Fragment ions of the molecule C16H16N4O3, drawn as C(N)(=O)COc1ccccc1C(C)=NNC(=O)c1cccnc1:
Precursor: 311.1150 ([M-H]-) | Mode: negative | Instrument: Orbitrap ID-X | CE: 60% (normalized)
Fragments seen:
MAJOR: m/z 41.998 [CNO-],74.024 [C2H4NO2-],121.040 [C6H5N2O-]
MODERATE: m/z 57.009,92.050,93.034 [C6H5O-],117.045 [C7H5N2-],131.061 [C8H7N2-],134.060 [C8H8NO-],136.051,143.061 [C9H7N2-],146.060 [C9H8NO-],235.098,236.082 [C14H10N3O-]
MINOR: m/z 122.024,173.071 [C10H9N2O-],180.081,220.050 [C13H6N3O-],245.082
